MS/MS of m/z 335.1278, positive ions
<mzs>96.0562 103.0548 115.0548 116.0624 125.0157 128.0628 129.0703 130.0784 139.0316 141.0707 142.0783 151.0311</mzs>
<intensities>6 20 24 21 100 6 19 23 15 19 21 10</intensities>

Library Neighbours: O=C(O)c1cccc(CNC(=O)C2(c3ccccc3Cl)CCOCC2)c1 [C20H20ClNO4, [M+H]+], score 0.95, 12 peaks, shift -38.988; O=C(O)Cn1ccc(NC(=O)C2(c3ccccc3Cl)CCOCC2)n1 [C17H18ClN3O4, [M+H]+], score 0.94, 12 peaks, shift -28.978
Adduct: [M+H]+
Formula: C16H19ClN4O2
Fragments: 142.0783 C11H10+, 141.0707 C11H9+, 130.0784 C10H10+, 129.0703 C10H9+, 125.0157 C7H6Cl+, 116.0624 C9H8+, 115.0548 C9H7+, 103.0548 C8H7+
Smiles: CC(NC(=O)C1(c2ccccc2Cl)CCOCC1)c1nc[nH]n1
Instrument: Bruker timsTOF Pro 2
Collision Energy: 60 eV
Ccs: 174.4
